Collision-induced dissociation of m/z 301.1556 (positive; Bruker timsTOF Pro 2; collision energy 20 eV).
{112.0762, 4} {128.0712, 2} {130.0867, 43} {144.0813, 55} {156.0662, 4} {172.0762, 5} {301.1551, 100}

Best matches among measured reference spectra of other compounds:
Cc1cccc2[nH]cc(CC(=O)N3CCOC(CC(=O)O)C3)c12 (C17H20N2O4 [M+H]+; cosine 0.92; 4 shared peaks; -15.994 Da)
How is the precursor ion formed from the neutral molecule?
[M+H]+
Possible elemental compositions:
C12H23F3N2OS (0.0 ppm), C10H26ClN4O2P (+0.4 ppm), C17H20N2O3 (+3.1 ppm); 32 CHNOPSFCl formulas within 10 ppm
Suggest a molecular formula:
C17H20N2O3
Fragmentation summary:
172.0762 C11H10NO+; 144.0813 C10H10N+; 130.0867 C6H12NO2+
What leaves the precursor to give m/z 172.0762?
C6H11NO2
Groups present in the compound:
carboxylic acid, amide, benzene ring, indole, piperidine
Please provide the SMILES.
Cc1cccc2[nH]cc(CC(=O)N3CCC(C(=O)O)CC3)c12
Identify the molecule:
1-[2-(4-methyl-1H-indol-3-yl)acetyl]piperidine-4-carboxylic acid
